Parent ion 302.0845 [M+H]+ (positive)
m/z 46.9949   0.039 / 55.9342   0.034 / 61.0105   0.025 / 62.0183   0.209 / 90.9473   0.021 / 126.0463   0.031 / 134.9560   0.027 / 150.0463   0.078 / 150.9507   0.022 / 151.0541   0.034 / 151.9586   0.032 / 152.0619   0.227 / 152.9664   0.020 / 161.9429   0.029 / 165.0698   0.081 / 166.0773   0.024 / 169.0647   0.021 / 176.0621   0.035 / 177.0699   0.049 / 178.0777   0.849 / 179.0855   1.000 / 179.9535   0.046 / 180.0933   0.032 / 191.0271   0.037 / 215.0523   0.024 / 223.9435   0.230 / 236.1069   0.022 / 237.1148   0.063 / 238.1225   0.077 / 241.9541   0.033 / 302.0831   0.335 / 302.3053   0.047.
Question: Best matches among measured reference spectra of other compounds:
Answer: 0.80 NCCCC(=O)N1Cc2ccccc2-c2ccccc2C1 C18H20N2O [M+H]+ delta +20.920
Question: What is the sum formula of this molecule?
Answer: C16H15NO3S
Question: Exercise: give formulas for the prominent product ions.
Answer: 179.0855 C14H11+; 178.0777 C14H10+; 165.0698 C13H9+; 152.0619 C12H8+; 150.0463 C12H6+
Question: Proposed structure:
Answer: CNC(=O)C1c2ccccc2-c2ccccc2CS1(=O)=O
Question: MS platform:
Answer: Orbitrap ID-X, MSn scans merged into one pseudo-MS2
Question: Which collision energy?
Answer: NCE 20/30/40/60 merged
